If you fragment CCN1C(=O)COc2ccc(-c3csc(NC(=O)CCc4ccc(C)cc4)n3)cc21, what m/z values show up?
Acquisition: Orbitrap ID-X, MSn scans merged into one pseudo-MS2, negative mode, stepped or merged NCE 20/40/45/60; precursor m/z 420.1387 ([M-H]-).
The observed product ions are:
40.0064 ; intensité 9,
41.0142 ; intensité 18,
71.9908 ; intensité 11,
187.0867 ; intensité 100,
203.0273 ; intensité 24 C10H7N2OS-,
274.0640 ; intensité 13 C13H12N3O2S-,
349.0995 ; intensité 9,
420.1367 ; intensité 48 C23H22N3O3S-
